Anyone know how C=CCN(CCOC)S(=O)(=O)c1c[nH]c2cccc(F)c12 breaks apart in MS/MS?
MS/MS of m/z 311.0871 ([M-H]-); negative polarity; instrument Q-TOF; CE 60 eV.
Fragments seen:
  87.0118 4
  112.0191 29
  113.0266 86
  133.0331 100
  149.0279 8
CCS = 163.7
